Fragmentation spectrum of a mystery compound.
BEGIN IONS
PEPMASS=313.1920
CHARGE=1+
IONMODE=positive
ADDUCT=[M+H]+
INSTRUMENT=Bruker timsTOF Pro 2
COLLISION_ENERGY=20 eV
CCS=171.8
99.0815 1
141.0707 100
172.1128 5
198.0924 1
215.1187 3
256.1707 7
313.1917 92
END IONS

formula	C19H24N2O2
smiles	CC(NC(=O)N(C)Cc1ccc2ccccc2c1)C1CCCO1
